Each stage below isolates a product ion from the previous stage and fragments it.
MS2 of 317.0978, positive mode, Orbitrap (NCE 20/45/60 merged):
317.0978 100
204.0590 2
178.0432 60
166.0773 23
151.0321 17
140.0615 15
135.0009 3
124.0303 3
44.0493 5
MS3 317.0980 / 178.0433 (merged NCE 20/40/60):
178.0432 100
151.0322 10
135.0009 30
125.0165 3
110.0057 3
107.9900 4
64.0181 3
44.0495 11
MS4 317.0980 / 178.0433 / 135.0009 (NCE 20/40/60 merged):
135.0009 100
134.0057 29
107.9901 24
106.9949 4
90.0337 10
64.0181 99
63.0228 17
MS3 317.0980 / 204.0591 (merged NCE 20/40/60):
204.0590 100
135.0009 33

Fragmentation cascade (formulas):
C14H14FN6S+, minus C6H6FN3 gives C8H8N3S+, minus C2H5N gives C6H3N2S+
C14H14FN6S+, minus C4H4FN3 gives C10H10N3S+
Which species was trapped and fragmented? [M+H]+. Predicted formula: C14H13FN6S. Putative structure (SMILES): Fc1cnc(N2CCN(c3ncnc4sccc34)CC2)nc1.
